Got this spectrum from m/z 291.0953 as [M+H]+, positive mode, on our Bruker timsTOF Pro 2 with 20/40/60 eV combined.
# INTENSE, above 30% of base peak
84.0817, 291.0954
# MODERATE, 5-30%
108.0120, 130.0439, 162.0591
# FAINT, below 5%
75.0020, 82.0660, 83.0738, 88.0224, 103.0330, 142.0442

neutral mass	290.0871
precursor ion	C10H19N4O2S2+
fragments	162.0591 C6H12NO2S+; 130.0439 C4H8N3S+; 108.0120 C2H6NO2S+; 84.0817 C5H10N+; 82.0660 C5H8N+
diagnostic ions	84.0817 = tetrahydropyridinium (piperidine type)
formula	C10H18N4O2S2
rdbe	4
groups	aniline nitrogen; sulfonamide; piperidine
smiles	C1CN(S(C)(=O)=O)CCC1Nc1nc(CC)ns1
